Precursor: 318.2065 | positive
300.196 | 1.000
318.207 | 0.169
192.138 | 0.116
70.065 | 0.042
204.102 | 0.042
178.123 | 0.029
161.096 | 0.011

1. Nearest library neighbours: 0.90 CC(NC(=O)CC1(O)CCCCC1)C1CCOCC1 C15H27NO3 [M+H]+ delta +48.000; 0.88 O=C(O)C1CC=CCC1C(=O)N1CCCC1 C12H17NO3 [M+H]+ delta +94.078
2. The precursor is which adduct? [M+H]+
3. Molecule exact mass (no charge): 317.1991
4. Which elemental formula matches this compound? C19H27NO3
5. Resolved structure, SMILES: C1CCCC(O)(CC(=O)N2CCCC2c2ccccc2OC)C1
6. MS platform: Orbitrap ID-X
7. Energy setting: NCE 15
